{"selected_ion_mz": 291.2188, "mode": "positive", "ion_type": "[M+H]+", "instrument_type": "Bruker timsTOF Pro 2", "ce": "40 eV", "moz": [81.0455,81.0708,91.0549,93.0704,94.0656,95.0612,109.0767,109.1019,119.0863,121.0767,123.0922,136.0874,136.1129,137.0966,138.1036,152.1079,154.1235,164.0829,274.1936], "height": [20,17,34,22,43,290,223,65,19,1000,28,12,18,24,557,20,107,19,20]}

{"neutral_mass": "290.2107", "formula": "C16H26N4O", "fragments": "154.1235 C9H16NO+; 138.1036 C7H12N3+; 121.0767 C7H9N2+; 109.1019 C8H13+; 109.0767 C6H9N2+; 95.0612 C5H7N2+; 94.0656 C6H8N+; 91.0549 C7H7+", "smiles": "C1CCCCC(N)C(C(=O)N2CCCc3n[nH]cc3C2)C1"}
